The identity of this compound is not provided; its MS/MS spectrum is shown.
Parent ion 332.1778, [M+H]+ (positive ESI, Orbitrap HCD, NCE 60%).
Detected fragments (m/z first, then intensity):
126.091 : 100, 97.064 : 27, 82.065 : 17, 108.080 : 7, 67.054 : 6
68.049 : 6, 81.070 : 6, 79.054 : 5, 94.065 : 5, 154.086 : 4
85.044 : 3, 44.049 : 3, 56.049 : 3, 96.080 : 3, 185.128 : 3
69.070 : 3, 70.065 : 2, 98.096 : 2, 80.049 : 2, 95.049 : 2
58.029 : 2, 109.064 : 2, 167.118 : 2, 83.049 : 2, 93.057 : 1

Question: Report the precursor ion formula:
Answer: C15H24F2N3O3+
Question: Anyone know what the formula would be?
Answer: C15H23F2N3O3
Question: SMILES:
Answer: CNC(=O)C12CCOCC1CN(C(=O)NC1CCC(F)(F)C1)C2
Question: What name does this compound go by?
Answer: rac-(3aR,7aR)-N2-(3,3-difluorocyclopentyl)-N7a-methyl-octahydropyrano[3,4-c]pyrrole-2,7a-dicarboxamide
